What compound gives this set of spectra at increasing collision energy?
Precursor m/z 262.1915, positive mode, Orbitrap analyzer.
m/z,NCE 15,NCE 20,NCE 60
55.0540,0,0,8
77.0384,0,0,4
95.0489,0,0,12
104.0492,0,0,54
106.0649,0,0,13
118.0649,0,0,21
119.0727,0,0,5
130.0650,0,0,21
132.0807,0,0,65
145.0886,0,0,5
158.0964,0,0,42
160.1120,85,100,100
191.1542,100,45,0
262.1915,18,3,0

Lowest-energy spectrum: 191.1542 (C12H19N2+) on top. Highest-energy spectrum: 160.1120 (C11H14N+) on top.
1. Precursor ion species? [M+H]+
2. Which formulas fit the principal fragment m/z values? 191.1542 C12H19N2+; 160.1120 C11H14N+; 158.0964 C11H12N+; 132.0807 C9H10N+; 130.0650 C9H8N+; 118.0649 C8H8N+; 106.0649 C7H8N+; 104.0492 C7H6N+
3. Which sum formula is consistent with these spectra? C15H23N3O
4. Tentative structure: CCNC(=O)N(C)C1CCCN(c2ccccc2)C1
